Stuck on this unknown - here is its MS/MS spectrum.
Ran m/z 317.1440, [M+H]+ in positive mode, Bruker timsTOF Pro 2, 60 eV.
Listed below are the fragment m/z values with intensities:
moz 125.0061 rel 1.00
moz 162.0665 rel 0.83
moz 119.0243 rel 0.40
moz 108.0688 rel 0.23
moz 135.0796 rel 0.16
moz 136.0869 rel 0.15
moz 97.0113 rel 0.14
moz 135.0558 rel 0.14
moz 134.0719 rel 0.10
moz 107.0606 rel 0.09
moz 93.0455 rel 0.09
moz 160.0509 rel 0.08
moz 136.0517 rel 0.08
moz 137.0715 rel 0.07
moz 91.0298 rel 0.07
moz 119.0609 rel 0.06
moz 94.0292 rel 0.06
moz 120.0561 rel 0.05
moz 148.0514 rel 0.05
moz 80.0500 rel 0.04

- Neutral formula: C16H20N4OS
- What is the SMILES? Cc1csc(C(=O)Nc2ccc(N3CCN(C)CC3)nc2)c1
